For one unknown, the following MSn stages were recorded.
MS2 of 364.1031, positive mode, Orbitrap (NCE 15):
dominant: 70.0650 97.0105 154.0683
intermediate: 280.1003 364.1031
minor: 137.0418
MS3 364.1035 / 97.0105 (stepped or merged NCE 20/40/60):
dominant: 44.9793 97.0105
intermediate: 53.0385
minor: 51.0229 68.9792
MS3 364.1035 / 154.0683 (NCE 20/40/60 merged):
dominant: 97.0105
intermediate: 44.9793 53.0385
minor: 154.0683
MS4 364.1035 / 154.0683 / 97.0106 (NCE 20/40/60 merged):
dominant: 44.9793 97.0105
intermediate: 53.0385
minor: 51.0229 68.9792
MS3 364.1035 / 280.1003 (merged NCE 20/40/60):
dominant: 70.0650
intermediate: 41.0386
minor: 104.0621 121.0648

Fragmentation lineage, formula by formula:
C18H22NO3S2+, minus C13H17NO3S gives C5H5S+
C18H22NO3S2+, minus C10H10O3S gives C8H12NS+, minus C3H7N gives C5H5S+
C18H22NO3S2+, minus C4H4S gives C14H18NO3S+
{"adduct": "[M+H]+", "formula": "C18H21NO3S2", "smiles": "CS(=O)(=O)c1ccc(CCC(=O)N(Cc2ccsc2)C2CC2)cc1"}
